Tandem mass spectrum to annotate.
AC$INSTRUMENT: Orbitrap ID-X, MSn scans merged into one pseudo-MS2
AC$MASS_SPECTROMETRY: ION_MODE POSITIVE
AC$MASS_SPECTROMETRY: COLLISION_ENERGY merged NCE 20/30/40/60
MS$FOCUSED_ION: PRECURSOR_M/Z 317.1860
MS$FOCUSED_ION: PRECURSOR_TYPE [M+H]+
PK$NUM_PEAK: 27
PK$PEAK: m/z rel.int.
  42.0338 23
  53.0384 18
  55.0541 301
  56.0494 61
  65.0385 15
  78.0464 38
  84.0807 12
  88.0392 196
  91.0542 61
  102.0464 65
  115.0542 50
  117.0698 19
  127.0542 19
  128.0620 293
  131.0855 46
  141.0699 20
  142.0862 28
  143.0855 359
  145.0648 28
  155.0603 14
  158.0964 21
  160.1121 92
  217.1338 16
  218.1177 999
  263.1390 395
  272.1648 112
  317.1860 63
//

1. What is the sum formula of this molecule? C18H24N2O3
2. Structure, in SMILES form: NC(=O)C1(c2ccccc2)CCN(C(=O)COCC2CC2)CC1
